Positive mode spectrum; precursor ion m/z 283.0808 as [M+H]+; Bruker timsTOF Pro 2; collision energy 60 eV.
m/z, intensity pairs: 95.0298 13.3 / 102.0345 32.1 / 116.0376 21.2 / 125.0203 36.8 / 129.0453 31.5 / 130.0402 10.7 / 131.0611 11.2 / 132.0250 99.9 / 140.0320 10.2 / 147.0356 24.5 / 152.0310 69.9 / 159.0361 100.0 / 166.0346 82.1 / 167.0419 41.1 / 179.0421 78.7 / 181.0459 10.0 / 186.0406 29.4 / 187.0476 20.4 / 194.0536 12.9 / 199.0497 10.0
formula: C12H9F3N4O
name: 1-[(5-methyl-1,2,4-oxadiazol-3-yl)methyl]-2-(trifluoromethyl)-1H-1,3-benzodiazole
smiles: Cc1nc(Cn2c(C(F)(F)F)nc3ccccc32)no1
